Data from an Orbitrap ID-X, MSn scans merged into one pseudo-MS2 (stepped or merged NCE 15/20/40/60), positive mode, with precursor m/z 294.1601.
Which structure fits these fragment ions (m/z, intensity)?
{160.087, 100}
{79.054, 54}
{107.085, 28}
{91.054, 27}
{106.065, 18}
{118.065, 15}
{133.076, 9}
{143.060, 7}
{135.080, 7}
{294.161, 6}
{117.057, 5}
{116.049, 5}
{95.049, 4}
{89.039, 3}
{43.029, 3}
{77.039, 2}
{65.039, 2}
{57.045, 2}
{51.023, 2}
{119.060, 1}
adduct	[M+H]+
formula	C18H19N3O
smiles	O=C(Nc1[nH]ncc1-c1ccccc1)C1CC2C=CC1CC2
